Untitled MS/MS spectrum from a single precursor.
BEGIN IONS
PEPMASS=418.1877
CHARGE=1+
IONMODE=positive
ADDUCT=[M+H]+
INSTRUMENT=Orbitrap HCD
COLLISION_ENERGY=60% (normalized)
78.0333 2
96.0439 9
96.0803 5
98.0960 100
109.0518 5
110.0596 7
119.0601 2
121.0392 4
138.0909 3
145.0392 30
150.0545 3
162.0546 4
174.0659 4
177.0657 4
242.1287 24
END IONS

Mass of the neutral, [M+H]+ basis: 418.1877 - 1.0073 = 417.1804 Da
Even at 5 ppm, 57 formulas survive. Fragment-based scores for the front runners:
C23H23N5O3 +0.8 ppm, 100%
C20H24FN5O4 -1.9 ppm, 100%
C18H24ClN9O +2.9 ppm, 100%
C21H28N3O4P -3.2 ppm, 100%
C17H24N9O2P +3.3 ppm, 100%
Equal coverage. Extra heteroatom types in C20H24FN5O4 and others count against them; C23H23N5O3 stands (+0.8 ppm, RDBE 15).
Formulas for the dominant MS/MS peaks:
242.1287 C14H16N3O+, loss of C9H8N2O2
177.0657 C9H9N2O2+, loss of C14H15N3O
174.0659 C9H8N3O+, loss of C14H16N2O2
145.0392 C8H5N2O+, loss of C15H19N3O2
98.0960 C6H12N+, loss of C17H12N4O3
96.0803 C6H10N+, loss of C17H14N4O3
The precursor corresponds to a C23H23N5O3 species with structure COc1ccc2c(=O)n(CC3CCN(c4cc(=O)n5ccccc5n4)CC3)cnc2c1.
